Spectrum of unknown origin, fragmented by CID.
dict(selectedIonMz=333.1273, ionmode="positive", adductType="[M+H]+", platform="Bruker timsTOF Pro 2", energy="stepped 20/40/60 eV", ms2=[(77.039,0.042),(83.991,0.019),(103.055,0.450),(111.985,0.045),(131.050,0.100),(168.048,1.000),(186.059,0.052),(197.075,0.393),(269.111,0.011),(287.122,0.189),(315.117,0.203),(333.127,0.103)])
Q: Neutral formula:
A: C17H20N2O3S
Q: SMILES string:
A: CC(C)(C)c1nc(C(=O)NCC(C(=O)O)c2ccccc2)cs1
